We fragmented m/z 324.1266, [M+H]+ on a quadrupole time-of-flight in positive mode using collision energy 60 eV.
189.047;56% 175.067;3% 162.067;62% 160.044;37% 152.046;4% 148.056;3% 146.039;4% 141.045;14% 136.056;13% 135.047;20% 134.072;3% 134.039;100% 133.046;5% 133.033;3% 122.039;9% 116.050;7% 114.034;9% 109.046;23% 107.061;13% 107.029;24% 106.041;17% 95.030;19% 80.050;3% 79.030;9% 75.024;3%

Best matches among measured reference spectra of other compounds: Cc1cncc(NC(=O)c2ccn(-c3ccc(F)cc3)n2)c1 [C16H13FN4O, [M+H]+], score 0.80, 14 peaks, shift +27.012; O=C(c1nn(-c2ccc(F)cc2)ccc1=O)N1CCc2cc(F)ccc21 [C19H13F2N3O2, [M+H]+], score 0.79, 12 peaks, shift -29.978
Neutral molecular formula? C17H14FN5O
Annotate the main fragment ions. 189.047 C10H6FN2O+, 162.067 C8H8N3O+, 160.044 C9H5FN2+, 109.046 C7H6F+, 95.030 C6H4F+
Diagnostic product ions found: 109.046 = fluorobenzyl
SMILES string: O=C(Nc1cnc(C2CC2)nc1)c1ccn(-c2cccc(F)c2)n1
